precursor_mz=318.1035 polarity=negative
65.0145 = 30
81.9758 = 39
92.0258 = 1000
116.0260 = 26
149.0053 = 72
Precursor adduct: [M-H]-. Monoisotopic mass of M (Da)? 319.1103. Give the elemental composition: C14H17N5O2S. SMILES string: CN(C(=O)c1csc(-c2cn[nH]c2)n1)C1CCCCNC1=O. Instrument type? Bruker timsTOF Pro 2. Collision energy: 60 eV. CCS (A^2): 175.1.
